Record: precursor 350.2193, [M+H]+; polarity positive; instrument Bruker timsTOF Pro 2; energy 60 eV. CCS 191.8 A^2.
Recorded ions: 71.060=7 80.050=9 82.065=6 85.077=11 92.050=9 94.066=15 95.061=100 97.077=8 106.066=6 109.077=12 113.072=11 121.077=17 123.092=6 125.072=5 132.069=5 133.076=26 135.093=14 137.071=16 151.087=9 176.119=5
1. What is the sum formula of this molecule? C17H27N5O3
2. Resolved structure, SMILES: c1c(C2CN(CC(=O)N3CCNC(=O)C3)CC2COCC)cnn1C
